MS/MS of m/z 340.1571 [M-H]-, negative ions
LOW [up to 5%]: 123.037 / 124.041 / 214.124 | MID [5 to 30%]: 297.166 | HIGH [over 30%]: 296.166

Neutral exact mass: 341.1627
Which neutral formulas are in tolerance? C11H25FN5O4P (+4.6 ppm), C20H23NO4 (+4.9 ppm), C14H24N5O3P (+7.9 ppm), C21H24FNS (+8.9 ppm), C13H20FN7O3 (+9.4 ppm); 40 CHNOPSFCl formulas within 10 ppm
Molecular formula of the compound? C20H23NO4
Neutral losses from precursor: CO2 (carbon dioxide) to 296.166
Structure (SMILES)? c1ccc2c(c1)CCC(C(C)C)C2NC(=O)c1ccoc1CC(=O)O
Which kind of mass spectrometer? Bruker timsTOF Pro 2
Which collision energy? 20 eV
